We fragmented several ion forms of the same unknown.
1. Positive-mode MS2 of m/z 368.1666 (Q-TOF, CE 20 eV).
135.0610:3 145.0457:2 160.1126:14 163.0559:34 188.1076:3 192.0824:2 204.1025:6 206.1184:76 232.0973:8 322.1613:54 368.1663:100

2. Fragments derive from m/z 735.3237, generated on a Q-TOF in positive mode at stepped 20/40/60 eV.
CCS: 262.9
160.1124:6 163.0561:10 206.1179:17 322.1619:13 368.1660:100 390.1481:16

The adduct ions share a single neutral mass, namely 367.1593 from 368.1666 as [M+H]+; 367.1582 from 735.3237 as [2M+H]+.
FORMULA: C22H22FNO3
FRAGMENTS: from the [2M+H]+ precursor, 368.1660 C22H23FNO3+; 206.1179 C12H16NO2+; 160.1124 C11H14N+
SMILES: O=C(C1CC1c1ccc(F)cc1)N1CCC(C(=O)O)(c2ccccc2)CC1
